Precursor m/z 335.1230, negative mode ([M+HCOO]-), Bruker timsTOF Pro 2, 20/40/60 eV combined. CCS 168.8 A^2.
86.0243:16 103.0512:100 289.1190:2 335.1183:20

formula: C13H17F3N2O2
smiles: FC(F)(F)c1ccccc1CC(C)NC(=O)NCCO
